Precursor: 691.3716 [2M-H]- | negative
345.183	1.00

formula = C19H26N2O4
rdbe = 8
groups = carboxylic acid, amide, secondary amine, benzene ring, pyrrolidine
smiles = Cc1ccccc1C1(CNC(=O)C2CCC(C(=O)O)N2)CCOCC1
instrument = Bruker timsTOF Pro 2
collision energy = 40 eV
ccs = 255.4
